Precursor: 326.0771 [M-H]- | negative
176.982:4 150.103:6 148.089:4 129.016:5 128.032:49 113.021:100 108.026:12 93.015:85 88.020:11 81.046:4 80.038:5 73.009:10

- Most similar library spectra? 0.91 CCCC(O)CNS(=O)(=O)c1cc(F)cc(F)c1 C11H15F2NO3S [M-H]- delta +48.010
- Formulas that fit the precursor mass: C14H15F2N3O2S (-2.8 ppm), C10H18ClN3O7 (+3.2 ppm), C12H9N9O3 (+4.7 ppm), C19H15ClFNO (+5.4 ppm); 68 CHNOPSFCl formulas within 10 ppm
- So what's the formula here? C14H15F2N3O2S
- What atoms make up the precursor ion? C14H14F2N3O2S-
- Note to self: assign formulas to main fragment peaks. 176.982 C6H3F2O2S-, 150.103 C8H12N3-, 113.021 C6H3F2-, 93.015 C6H2F-, 88.020 C6H2N-, 81.046 C4H5N2-, 80.038 C4H4N2-, 73.009 C6H-
- In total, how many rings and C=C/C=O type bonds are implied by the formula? 8
- Which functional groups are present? sulfonamide, benzene ring, piperidine, imidazole, aryl fluoride
- Tentative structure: c1c(F)cc(S(=O)(=O)N2CCCC(c3ncc[nH]3)C2)cc1F
- Instrument: Bruker timsTOF Pro 2
- CE: 60 eV
- Collision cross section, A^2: 165.6
